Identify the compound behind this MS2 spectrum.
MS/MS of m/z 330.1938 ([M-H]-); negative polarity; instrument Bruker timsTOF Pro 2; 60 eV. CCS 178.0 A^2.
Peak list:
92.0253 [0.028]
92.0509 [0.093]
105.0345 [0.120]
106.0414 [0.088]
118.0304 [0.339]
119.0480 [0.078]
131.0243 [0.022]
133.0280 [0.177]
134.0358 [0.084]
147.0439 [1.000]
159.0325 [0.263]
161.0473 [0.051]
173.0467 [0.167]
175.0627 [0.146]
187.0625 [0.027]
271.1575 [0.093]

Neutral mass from [M-H]-: 330.1938 + 1.0073 = 331.2011 Da.
Of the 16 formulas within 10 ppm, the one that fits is C17H25N5O2 (+0.8 ppm, RDBE 8).
Proposed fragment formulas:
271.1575 C15H19N4O-, loss of C2H5NO
175.0627 C8H7N4O-, loss of C9H17NO
173.0467 C8H5N4O-, loss of C9H19NO
159.0325 C7H3N4O-, loss of C10H21NO
106.0414 C5H4N3-, loss of C12H20N2O2
Top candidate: 2-[(2-cyclohexylethyl)({7-oxo-4H,7H-pyrazolo[1,5-a]pyrimidin-5-yl}methyl)amino]acetamide, C17H25N5O2, SMILES NC(=O)CN(CCC1CCCCC1)Cc1cc(=O)n2nccc2[nH]1
